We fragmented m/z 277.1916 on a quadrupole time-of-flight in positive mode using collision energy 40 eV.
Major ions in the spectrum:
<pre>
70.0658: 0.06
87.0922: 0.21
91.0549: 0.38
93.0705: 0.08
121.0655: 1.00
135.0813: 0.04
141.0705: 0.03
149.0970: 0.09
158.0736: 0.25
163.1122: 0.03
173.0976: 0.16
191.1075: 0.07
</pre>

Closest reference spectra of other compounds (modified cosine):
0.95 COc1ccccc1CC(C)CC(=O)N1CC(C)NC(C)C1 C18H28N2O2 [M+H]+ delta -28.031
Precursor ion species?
[M+H]+
What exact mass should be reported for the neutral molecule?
276.1838
Predicted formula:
C16H24N2O2
Major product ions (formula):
173.0976 C12H13O+, 158.0736 C11H10O+, 121.0655 C8H9O+, 91.0549 C7H7+, 87.0922 C4H11N2+
What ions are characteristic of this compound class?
91.0549 = benzyl/tropylium, 70.0658 = pyrrolinium (proline/pyrrolidine immonium)
Unsaturation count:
6
Give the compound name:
1-[(3R)-3-aminopyrrolidin-1-yl]-4-(2-methoxyphenyl)-3-methylbutan-1-one
Output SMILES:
COc1ccccc1CC(C)CC(=O)N1CCC(N)C1
